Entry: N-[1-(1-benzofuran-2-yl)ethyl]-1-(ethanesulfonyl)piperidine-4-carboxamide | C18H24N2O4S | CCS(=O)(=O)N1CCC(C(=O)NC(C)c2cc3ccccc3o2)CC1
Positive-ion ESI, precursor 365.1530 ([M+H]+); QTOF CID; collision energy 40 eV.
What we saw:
(176.075) 7 = C7H14NO2S+
(160.040) 4
(145.066) 100 = C10H9O+
(117.070) 28 = C9H9+
(115.055) 12 = C9H7+
Ion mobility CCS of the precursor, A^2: 274.8
